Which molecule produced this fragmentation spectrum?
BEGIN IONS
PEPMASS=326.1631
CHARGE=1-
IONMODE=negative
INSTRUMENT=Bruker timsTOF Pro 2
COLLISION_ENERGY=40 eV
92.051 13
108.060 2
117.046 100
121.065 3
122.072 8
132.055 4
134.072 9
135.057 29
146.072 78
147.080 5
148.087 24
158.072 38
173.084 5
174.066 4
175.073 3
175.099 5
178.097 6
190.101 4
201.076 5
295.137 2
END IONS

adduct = [M-H]-
formula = C17H21N5O2
smiles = COC1CC(c2nc(C3CC3)n[nH]2)N(C(=O)c2ccc(C)nc2)C1
